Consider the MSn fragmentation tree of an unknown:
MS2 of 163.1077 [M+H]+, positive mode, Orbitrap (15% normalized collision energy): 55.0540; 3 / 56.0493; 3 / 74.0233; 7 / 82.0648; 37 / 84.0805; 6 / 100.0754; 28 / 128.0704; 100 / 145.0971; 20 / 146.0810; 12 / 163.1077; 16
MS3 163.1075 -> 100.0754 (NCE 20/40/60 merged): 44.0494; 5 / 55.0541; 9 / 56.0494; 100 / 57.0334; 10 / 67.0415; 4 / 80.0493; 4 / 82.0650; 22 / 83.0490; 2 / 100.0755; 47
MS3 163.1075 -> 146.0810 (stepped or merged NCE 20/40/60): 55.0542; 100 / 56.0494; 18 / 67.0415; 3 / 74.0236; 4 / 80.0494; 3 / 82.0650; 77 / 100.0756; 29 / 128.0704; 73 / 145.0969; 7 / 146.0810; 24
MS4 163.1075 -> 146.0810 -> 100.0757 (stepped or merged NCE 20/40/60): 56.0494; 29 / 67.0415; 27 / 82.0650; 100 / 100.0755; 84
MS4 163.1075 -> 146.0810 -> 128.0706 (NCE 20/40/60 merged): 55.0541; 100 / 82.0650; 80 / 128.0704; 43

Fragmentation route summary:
C6H15N2O3+ -(CH5NO2)-> C5H10NO+
C6H15N2O3+ -(H3N)-> C6H12NO3+ -(CH2O2)-> C5H10NO+
C6H15N2O3+ -(H3N)-> C6H12NO3+ -(H2O)-> C6H10NO2+
Give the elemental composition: C6H14N2O3. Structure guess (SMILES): NC(CCC(O)CN)C(=O)O. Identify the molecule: 5-hydroxylysine.
